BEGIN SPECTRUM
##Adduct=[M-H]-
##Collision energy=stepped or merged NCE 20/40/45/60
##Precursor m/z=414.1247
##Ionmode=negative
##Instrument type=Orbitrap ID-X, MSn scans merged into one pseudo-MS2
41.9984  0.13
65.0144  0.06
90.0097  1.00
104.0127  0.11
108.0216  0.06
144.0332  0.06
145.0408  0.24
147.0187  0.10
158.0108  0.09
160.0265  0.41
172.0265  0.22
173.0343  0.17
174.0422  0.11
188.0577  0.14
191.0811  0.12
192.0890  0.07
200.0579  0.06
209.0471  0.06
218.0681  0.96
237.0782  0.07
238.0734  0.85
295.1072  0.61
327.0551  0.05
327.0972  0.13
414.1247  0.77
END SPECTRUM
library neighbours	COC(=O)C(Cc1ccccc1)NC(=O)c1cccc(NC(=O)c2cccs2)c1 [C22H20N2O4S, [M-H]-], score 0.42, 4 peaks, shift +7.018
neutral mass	415.1314
formula	C19H21N5O4S
fragments	238.0734 C12H8N5O-, 218.0681 C9H8N5O2-, 191.0811 C8H9N5O-, 188.0577 C8H6N5O-, 172.0265 C7H2N5O-, 160.0265 C6H2N5O-, 90.0097 C4N3-, 41.9984 CNO-
groups	amide, sulfone, nitrile, benzene ring, morpholine, pyrazole
smiles	N#Cc1c(N2CCOCC2)n[nH]c1NC(=O)c1ccc(S(=O)(=O)CC2CC2)cc1
